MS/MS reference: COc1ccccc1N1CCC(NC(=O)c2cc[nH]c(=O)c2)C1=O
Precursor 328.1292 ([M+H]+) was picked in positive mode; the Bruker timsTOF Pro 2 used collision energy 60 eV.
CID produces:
mass_to_charge = [94.030, 119.073, 120.045, 121.053, 130.066, 136.076, 146.061, 147.069];
intensity = [0.12, 0.10, 1.00, 0.55, 0.33, 0.11, 0.22, 0.23];
